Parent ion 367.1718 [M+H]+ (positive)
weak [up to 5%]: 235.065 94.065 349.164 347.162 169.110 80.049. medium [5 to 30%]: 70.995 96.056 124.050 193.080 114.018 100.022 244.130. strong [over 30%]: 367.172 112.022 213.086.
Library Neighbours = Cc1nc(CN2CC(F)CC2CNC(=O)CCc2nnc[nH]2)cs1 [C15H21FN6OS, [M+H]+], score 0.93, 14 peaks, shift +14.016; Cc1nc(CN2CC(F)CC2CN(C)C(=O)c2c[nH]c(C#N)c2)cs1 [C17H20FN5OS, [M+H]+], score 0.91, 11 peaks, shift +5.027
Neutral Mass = 366.1638
Candidate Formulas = C16H23FN6OS (+2.0 ppm), C13H21F3N6O3 (+4.9 ppm), C17H24FN4O2P (+6.6 ppm), C13H24ClF5N4 (+9.7 ppm); 70 CHNOPSFCl formulas within 10 ppm
Formula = C16H23FN6OS
Smiles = Cc1nc(CN2CC(F)CC2CN(C)C(=O)CCc2nnc[nH]2)cs1
Instrument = Bruker timsTOF Pro 2
Collision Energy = stepped 20/40/60 eV
Ccs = 179.9
